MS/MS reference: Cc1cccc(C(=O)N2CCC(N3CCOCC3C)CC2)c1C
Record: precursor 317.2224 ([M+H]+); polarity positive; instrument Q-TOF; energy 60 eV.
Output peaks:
105.0706;100 = C8H9+,133.0656;35 = C9H9O+,77.0394;18 = C6H5+,79.0551;18 = C6H7+,103.0551;16 = C8H7+
